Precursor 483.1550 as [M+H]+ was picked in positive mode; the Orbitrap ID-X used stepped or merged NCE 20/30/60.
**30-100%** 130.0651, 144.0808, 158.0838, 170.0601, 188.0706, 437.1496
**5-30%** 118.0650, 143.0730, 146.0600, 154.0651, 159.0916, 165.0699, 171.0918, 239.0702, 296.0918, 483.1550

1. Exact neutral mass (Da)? 482.1478
2. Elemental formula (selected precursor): C28H23N2O6+
3. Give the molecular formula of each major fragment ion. 437.1496 C27H21N2O4+; 239.0702 C15H11O3+; 188.0706 C11H10NO2+; 171.0918 C11H11N2+; 170.0601 C11H8NO+; 158.0838 C10H10N2+; 144.0808 C10H10N+; 130.0651 C9H8N+
4. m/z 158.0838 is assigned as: C10H10N2+
5. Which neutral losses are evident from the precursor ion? CH2O2 (formic acid (or H2O + CO)) to 437.1496
6. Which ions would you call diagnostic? 159.0916 = tryptophan immonium; 130.0651 = indolylmethyl (quinolinium)
7. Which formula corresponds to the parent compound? C28H22N2O6
8. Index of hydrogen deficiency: 19
9. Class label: Neoflavonoids / Neoflavones
10. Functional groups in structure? carboxylic acid; amide; benzene ring; indole
11. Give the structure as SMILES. O=C(COc1ccc2c(-c3ccccc3)cc(=O)oc2c1)NC(Cc1c[nH]c2ccccc12)C(=O)O
